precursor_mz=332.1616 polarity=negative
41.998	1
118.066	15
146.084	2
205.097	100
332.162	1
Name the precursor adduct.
[M-H]-
Formula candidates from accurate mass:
C17H23N3O4 (+0.1 ppm), C9H25ClFN7O3 (-0.8 ppm), C10H23N9O2S (-2.0 ppm), C12H24ClN7O2 (+2.6 ppm); 18 CHNOPSFCl formulas within 5 ppm
Which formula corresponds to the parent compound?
C17H23N3O4
Product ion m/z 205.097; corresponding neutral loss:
C6H9NO2
Q: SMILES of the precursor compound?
COC(=O)N1CCc2ccc(NC(=O)NC3CCOCC3)cc2C1
Instrument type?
Orbitrap ID-X, MSn scans merged into one pseudo-MS2
CE:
stepped or merged NCE 20/30/40/60
